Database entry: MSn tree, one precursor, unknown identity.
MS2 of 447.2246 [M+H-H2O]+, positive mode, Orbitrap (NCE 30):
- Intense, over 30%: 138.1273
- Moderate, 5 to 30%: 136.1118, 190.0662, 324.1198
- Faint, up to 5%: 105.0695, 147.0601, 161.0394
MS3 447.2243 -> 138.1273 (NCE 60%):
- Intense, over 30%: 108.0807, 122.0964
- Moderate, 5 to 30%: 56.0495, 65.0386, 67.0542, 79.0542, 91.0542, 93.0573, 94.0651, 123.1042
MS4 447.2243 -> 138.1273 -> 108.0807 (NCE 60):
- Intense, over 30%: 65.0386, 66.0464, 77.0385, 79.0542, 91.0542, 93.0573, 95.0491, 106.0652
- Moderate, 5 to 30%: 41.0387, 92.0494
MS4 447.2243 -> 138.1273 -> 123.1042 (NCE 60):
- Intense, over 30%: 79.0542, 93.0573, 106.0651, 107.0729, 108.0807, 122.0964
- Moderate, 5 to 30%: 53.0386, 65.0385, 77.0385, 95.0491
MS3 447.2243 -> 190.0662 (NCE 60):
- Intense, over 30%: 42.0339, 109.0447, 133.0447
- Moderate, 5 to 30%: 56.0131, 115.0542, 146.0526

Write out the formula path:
C28H29F2N2O+ -(C19H13F2NO)-> C9H16N+ -(C2H6)-> C7H10N+
C28H29F2N2O+ -(C19H13F2NO)-> C9H16N+ -(CH3)-> C8H13N+
C28H29F2N2O+ -(C17H20FN)-> C11H9FNO+
Formula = C28H30F2N2O2
Smiles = CC1(C)C=C(CN2CC(=Cc3ccc(F)cc3)C(=O)C(=Cc3ccc(F)cc3)C2)C(C)(C)N1O
